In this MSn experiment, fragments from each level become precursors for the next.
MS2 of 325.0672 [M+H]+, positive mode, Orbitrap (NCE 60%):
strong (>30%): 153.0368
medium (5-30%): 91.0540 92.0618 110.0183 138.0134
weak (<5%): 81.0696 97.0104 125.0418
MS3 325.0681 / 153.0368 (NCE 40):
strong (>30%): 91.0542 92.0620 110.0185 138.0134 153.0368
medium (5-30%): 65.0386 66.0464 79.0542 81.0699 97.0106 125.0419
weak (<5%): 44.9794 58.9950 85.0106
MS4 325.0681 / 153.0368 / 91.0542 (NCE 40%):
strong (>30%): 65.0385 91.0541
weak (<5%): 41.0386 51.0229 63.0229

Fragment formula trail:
C14H17N2O3S2+, minus C6H8N2O2S gives C8H9OS+, minus CH2OS gives C7H7+
Predicted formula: C14H16N2O3S2. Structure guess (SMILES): CCc1sc(C(=O)NCc2nc(C)c(C(=O)O)s2)cc1C.
